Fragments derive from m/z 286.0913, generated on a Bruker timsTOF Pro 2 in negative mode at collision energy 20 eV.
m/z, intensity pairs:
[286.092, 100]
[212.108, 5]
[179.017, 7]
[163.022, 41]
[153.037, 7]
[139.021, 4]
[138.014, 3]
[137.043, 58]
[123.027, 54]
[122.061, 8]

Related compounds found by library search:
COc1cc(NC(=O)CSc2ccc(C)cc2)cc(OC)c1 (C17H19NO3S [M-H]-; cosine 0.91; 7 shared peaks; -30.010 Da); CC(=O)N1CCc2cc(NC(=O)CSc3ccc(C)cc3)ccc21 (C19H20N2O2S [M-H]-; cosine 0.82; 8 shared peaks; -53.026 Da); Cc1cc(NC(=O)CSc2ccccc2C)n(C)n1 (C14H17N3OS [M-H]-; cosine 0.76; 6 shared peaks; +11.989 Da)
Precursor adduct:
[M-H]-
Formula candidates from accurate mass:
C16H17NO2S (+2.0 ppm), C13H15F2NO4 (+5.8 ppm), C9H14FN7OS (+7.4 ppm); 31 CHNOPSFCl formulas within 10 ppm
MolecularFormula:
C16H17NO2S
Which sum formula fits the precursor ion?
C16H16NO2S-
Annotate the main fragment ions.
163.022 C9H7OS-; 153.037 C8H9OS-; 137.043 C8H9S-; 123.027 C7H7S-; 122.061 C7H8NO-
Note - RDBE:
9
Assigned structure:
COc1cccc(NC(=O)CSc2ccc(C)cc2)c1
